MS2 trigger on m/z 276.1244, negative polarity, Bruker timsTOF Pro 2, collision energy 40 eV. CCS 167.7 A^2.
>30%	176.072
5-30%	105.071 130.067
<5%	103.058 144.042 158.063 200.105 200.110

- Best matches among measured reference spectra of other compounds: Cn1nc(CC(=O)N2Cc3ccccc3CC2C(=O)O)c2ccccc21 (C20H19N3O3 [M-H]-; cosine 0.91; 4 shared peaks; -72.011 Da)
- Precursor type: [M-H]-
- Which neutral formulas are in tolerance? C15H19NO4 (+1.0 ppm), C8H19N7O2S (-1.5 ppm), C10H20ClN5O2 (+4.1 ppm), C9H20N5O3P (+4.7 ppm), C13H16FN5O (-8.0 ppm); 15 CHNOPSFCl formulas within 10 ppm
- So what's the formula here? C15H19NO4
- Report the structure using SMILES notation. COC(C)CC(=O)N1Cc2ccccc2CC1C(=O)O
